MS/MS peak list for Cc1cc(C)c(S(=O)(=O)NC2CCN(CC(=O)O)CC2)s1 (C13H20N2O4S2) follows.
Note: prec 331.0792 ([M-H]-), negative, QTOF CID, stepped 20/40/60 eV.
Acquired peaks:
strong (>30%): 331.0802 287.0900
medium (5-30%): 230.0320 190.0001 111.0273
weak (<5%): 273.0740 177.0702 176.0620 174.9890 110.0195 77.9659
Ion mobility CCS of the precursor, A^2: 175.5
